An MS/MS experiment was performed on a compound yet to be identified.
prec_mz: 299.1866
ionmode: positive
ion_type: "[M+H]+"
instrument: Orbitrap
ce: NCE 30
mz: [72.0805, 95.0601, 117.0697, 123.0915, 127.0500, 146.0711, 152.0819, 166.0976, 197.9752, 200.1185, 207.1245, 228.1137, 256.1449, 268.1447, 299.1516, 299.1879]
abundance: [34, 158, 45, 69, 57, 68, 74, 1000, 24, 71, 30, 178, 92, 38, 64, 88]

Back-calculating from [M+H]+, 299.1866 - 1.0073 yields a neutral mass of 298.1793 Da.
Of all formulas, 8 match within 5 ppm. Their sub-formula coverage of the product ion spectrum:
C17H22N4O -0.1 ppm, 96%
C9H24ClFN8 -1.1 ppm, 78%
C14H23FN4O2 -4.0 ppm, 82%
The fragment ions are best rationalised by C17H22N4O (delta -0.1 ppm, RDBE 9).
Candidate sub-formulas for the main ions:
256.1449 C15H18N3O+, loss of C2H5N
228.1137 C13H14N3O+, loss of C4H9N
166.0976 C8H12N3O+, loss of C9H11N
152.0819 C7H10N3O+, loss of C10H13N
95.0601 C5H7N2+, loss of C12H16N2O
Each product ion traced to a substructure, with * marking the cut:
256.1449 *CN(CC(*)Cc1ccccc1)C(=O)c1cc(C)[nH]n1
166.0976 *CCN(C*)C(=O)c1cc(C)[nH]n1
95.0601 *C1CN(*)CCN1C
The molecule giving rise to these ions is c1ccccc1CC1CN(C(=O)c2cc(C)[nH]n2)CCN1C (C17H22N4O).
